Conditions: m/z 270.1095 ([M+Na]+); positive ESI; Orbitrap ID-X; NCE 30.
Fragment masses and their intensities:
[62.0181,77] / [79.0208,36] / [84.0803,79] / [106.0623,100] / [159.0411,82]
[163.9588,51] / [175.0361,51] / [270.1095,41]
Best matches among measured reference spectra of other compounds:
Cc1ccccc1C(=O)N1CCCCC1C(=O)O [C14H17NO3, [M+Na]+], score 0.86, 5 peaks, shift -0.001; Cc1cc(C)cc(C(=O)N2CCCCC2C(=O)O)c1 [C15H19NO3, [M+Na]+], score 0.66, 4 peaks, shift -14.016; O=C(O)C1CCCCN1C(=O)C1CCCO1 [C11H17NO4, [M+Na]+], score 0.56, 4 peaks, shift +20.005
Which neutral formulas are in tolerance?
C12H19F2NS (-1.4 ppm), C14H17NO3 (-2.3 ppm), C9H17F4NO2 (+3.0 ppm); 6 CHNOPSFCl formulas within 5 ppm
Anyone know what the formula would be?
C14H17NO3
Ion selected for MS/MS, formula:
C14H17NNaO3+
Record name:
1-(3-METHYLBENZOYL)PIPERIDINE-2-CARBOXYLIC ACID
Structure, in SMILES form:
Cc1cccc(C(=O)N2CCCCC2C(=O)O)c1
